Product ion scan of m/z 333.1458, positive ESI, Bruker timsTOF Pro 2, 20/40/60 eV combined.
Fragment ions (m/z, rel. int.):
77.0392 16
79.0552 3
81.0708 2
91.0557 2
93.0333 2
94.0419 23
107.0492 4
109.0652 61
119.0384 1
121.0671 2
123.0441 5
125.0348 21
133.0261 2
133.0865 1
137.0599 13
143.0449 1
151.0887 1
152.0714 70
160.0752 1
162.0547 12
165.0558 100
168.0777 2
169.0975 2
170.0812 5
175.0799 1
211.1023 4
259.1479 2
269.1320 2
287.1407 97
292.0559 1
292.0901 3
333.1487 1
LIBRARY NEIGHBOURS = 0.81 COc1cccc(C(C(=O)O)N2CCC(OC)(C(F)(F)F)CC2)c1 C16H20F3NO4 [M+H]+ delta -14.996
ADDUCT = [M+H]+
FORMULA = C17H20N2O5
PRECURSOR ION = C17H21N2O5+
FRAGMENTS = 287.1407 C16H19N2O3+; 165.0558 C9H9O3+; 152.0714 C8H10NO2+; 137.0599 C8H9O2+; 125.0348 C5H5N2O2+; 109.0652 C7H9O+; 94.0419 C6H6O+; 77.0392 C6H5+
DIAGNOSTIC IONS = 77.0392 = phenyl
RDBE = 9
SMILES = COc1cccc(C(NC(=O)c2cc(C(C)(C)C)on2)C(=O)O)c1
